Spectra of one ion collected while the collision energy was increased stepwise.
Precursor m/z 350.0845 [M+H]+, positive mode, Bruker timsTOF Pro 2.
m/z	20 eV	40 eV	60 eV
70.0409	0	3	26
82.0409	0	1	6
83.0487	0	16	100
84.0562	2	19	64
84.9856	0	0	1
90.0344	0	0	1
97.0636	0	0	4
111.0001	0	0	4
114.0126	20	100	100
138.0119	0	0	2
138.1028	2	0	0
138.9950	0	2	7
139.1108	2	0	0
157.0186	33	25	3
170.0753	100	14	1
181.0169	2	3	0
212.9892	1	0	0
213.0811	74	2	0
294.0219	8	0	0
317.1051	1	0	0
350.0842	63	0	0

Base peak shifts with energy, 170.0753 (C7H12N3S+) first, then 114.0126 (C3H4N3S+) at the top of the ramp.
{"fragments": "170.0753 C7H12N3S+, 114.0126 C3H4N3S+, 84.0562 C3H6N3+, 70.0409 C2H4N3+", "formula": "C15H16ClN5OS", "smiles": "CC(C)Cn1ncnc1CSc1nnc(-c2ccccc2Cl)o1"}
